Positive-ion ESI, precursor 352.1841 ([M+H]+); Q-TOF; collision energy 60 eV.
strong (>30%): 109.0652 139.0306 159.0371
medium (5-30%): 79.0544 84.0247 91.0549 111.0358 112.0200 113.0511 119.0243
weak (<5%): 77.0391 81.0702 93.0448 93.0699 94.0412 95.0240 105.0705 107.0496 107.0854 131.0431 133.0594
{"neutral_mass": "351.1758", "candidate_formulas": "C11H23F2N9S (+0.9 ppm), C19H27FNO2P (+1.4 ppm), C18H23F2N3O2 (+2.8 ppm), C23H26ClN (+4.1 ppm); 41 CHNOPSFCl formulas within 10 ppm", "formula": "C18H23F2N3O2", "rdbe": "8", "smiles": "CCc1ccc(C2CCCCCN2C(=O)c2ccnn2CC(F)F)o1"}
